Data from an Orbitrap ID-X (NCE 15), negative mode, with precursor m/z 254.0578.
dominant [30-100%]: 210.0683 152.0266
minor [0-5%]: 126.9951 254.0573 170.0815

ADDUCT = [M-H]-
NEUTRAL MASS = 255.0662
FORMULA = C12H14ClNO3
PRECURSOR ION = C12H13ClNO3-
SMILES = O=C(O)C(c1ccc(Cl)cc1)N1CCOCC1
NAME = (4-Chloro-phenyl)-morpholin-4-yl-acetic acid
